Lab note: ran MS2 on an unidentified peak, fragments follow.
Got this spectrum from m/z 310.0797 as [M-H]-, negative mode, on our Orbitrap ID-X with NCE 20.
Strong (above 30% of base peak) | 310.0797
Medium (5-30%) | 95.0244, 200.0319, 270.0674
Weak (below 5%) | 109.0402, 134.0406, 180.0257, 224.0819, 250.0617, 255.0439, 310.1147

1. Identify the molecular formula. C14H12F3N3O2
2. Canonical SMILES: COc1ncc(C(=O)NCc2ccccc2C(F)(F)F)cn1
3. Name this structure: 2-METHOXY-N-{[2-(TRIFLUOROMETHYL)PHENYL]METHYL}PYRIMIDINE-5-CARBOXAMIDE
